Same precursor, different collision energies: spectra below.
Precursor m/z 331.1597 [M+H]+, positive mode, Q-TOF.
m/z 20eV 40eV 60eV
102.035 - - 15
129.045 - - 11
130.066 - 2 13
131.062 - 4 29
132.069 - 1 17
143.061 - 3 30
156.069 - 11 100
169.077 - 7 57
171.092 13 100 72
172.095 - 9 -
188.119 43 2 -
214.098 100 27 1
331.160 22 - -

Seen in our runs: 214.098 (C12H12N3O+) tops the low-energy scan, 156.069 (C10H8N2+) tops the high-energy scan.
fragments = 214.098 C12H12N3O+, 188.119 C11H14N3+, 171.092 C11H11N2+, 169.077 C11H9N2+, 156.069 C10H8N2+, 143.061 C9H7N2+, 132.069 C8H8N2+, 131.062 C5H11N2S+
formula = C17H22N4OS
smiles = CSC1(CNC(=O)NCc2nc3ccccc3n2C2CC2)CC1
name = 1-[(1-cyclopropyl-1H-1,3-benzodiazol-2-yl)methyl]-3-{[1-(methylsulfanyl)cyclopropyl]methyl}urea
